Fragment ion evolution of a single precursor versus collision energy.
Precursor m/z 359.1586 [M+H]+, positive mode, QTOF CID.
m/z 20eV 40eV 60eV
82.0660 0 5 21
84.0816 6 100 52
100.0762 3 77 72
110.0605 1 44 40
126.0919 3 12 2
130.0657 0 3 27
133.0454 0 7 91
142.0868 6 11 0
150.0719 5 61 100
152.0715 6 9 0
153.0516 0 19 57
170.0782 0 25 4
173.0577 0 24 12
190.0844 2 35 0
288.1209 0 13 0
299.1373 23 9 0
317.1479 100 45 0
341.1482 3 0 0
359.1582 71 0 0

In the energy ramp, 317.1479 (C15H20F3N2O2+) starts as the base peak and 150.0719 (C9H9FN+) ends as it.
- Key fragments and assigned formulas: 317.1479 C15H20F3N2O2+; 299.1373 C15H18F3N2O+; 288.1209 C14H17F3NO2+; 190.0844 C9H11F3N+; 173.0577 C9H8F3+; 150.0719 C9H9FN+; 142.0868 C7H12NO2+; 130.0657 C9H8N+
- Composition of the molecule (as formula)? C17H21F3N2O3
- Which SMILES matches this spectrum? CC(=O)N1CCCC(O)(C(=O)NCCc2ccccc2C(F)(F)F)C1
